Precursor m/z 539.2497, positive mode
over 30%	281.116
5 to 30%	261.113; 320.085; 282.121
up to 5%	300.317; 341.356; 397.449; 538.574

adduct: [2M+Na]+
formula: C11H16F2N4O
instrument: Bruker timsTOF Pro 2
collision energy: 40 eV
ccs: 223.2
